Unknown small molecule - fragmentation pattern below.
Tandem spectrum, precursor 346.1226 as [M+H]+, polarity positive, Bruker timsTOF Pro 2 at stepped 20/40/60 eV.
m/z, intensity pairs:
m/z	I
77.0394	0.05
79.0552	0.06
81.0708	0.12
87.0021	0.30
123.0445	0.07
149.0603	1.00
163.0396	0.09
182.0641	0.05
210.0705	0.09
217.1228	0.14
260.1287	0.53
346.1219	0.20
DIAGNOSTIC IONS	77.0394 = phenyl
FORMULA	C17H19N3O3S
SMILES	O=C(NCC1(c2ccc3c(c2)OCCO3)CCCC1)c1cnns1
